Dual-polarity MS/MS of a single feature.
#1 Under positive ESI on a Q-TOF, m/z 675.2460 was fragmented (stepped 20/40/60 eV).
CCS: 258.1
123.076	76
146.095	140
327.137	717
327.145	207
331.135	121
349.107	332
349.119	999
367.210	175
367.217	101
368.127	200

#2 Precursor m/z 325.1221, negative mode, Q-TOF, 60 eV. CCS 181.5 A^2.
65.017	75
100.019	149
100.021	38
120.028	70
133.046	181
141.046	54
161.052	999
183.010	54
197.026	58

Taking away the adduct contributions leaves 326.1284 from 675.2460 as [2M+Na]+, 326.1294 from 325.1221 as [M-H]-.
Question: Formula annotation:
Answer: C16H15FN6O
Question: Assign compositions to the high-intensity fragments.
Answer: from the [2M+Na]+ precursor, 349.119 C16H15FN6NaO+
Question: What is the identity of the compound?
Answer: 5-(4-fluorophenyl)-N-({5H,6H,7H-pyrrolo[2,1-c][1,2,4]triazol-3-yl}methyl)-1H-pyrazole-3-carboxamide
Question: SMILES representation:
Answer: O=C(NCc1nnc2n1CCC2)c1cc(-c2ccc(F)cc2)[nH]n1
